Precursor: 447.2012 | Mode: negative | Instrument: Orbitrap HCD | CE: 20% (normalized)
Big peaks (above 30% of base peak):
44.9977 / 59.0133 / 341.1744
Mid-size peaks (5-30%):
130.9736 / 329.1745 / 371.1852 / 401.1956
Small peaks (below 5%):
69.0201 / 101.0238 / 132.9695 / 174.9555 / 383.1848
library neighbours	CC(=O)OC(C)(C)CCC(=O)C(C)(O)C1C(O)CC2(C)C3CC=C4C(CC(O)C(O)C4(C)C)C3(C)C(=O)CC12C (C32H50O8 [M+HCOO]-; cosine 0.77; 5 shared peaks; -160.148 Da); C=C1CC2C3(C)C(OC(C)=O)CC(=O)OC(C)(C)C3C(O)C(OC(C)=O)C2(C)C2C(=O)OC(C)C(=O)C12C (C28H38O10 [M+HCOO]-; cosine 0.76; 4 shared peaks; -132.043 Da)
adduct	[M+HCOO]-
candidate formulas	C16H35O9P (+2.8 ppm), C23H30O6 (-3.1 ppm), C19H34N2O3S2 (+4.8 ppm); 44 CHNOPSFCl formulas within 5 ppm
formula	C23H30O6
diagnostic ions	59.0133 = acetate or sugar cross-ring ion
smiles	O=C(C)OCC(=O)C1(O)CCC2C3CCC4=CC(=O)CCC4(C)C3C(=O)CC21C
name	Cortisone acetate
